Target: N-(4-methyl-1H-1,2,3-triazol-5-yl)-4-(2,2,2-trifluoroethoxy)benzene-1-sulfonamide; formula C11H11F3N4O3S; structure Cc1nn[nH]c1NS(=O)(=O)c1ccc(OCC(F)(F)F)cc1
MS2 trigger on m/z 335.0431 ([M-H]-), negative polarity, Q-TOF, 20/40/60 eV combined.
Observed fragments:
peak_mz = np.array([335.043, 239.000, 175.038, 92.026, 118.029, 108.021, 155.988, 155.032, 252.032])
I = np.array([1.00, 0.63, 0.39, 0.33, 0.13, 0.04, 0.04, 0.03, 0.02])
CCS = 181.3
